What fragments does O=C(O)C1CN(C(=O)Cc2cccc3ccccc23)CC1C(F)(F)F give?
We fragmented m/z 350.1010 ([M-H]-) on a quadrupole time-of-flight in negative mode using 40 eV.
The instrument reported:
- 94.030 (4)
- 109.027 (8)
- 114.036 (35)
- 118.047 (24)
- 122.024 (4)
- 141.071 (51)
- 142.031 (37)
- 162.037 (47)
- 166.066 (80)
- 182.044 (100)
- 246.092 (4)
Collision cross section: 178.2
